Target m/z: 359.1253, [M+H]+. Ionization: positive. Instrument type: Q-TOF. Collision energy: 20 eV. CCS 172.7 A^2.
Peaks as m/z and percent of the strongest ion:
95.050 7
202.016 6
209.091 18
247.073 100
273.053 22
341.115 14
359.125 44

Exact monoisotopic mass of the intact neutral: 358.1174
Which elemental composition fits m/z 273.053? C8H12F3N2O3S+
What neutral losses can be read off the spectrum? H2O (water) to 341.115
Formula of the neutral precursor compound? C13H21F3N2O4S
How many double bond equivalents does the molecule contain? 3
Annotated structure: N1(C(=O)C(O)C2CCC2)CC(C(F)(F)F)C(S(=O)(=O)N(C)C)C1
Identified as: (3S,4S)-1-(2-cyclobutyl-2-hydroxyacetyl)-N,N-dimethyl-4-(trifluoromethyl)pyrrolidine-3-sulfonamide
